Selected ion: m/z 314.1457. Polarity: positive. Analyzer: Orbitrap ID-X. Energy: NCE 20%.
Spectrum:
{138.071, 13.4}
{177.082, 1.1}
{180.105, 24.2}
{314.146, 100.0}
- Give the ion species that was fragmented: [M+H]+
- Formulas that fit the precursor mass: C11H25FN3O2PS (-1.6 ppm), C18H17F2N3 (-2.0 ppm), C12H25ClFN3OS (-2.1 ppm); 17 CHNOPSFCl formulas within 5 ppm
- Predicted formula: C18H17F2N3
- Annotated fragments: 180.105 C10H13FN2+, 138.071 C8H9FN+
- Which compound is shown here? 3-fluoro-4-{[4-(2-fluorophenyl)piperazin-1-yl]methyl}benzonitrile
- What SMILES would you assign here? N#Cc1ccc(CN2CCN(c3ccccc3F)CC2)c(F)c1
